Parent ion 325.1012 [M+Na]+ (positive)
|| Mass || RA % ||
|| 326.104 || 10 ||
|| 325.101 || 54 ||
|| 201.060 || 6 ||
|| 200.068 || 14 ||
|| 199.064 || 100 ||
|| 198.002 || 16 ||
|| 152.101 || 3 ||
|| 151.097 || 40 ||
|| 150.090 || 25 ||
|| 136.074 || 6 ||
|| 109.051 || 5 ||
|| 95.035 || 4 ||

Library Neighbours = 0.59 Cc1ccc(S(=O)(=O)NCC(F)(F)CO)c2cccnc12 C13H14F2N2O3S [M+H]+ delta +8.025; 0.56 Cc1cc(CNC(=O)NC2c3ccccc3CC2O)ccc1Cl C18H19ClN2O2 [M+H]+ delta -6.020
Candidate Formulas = C13H22N2O2S2 (-1.0 ppm), C8H23ClN6S2 (+1.9 ppm), C12H18N2O7 (+1.9 ppm), C11H23ClO7 (-4.1 ppm); 47 CHNOPSFCl formulas within 10 ppm
Formula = C13H22N2O2S2
Smiles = CCc1nc(CS(=O)C(C)C(=O)NCC(C)C)cs1
Name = 2-[(2-ethyl-1,3-thiazol-4-yl)methanesulfinyl]-N-(2-methylpropyl)propanamide
Instrument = Bruker timsTOF Pro 2
Collision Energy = 20/40/60 eV combined
Ccs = 176.3
